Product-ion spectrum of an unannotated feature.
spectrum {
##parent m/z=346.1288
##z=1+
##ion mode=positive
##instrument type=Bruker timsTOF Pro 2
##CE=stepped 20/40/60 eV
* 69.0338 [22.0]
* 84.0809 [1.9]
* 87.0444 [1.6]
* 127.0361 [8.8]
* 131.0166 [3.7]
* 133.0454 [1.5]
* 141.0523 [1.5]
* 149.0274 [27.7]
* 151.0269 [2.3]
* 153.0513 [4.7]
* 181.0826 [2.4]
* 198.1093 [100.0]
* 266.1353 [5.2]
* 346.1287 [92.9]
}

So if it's [M+H]+, the molecule itself is 346.1288 - 1.0073 = 345.1215 Da.
67 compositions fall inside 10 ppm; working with C16H21F2NO3S (+1.5 ppm; RDBE 6).
Product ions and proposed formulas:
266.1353 C15H18F2NO+, loss of CH4O2S
198.1093 C11H14F2N+, loss of C5H8O3S
149.0274 C5H9O3S+, loss of C11H13F2N
127.0361 C7H5F2+, loss of C9H17NO3S
69.0338 C4H5O+, loss of C12H17F2NO2S
Everything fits C1CC(c2ccc(F)c(F)c2)CCN1C(=O)C(C)CS(C)(=O)=O, a C16H21F2NO3S molecule.
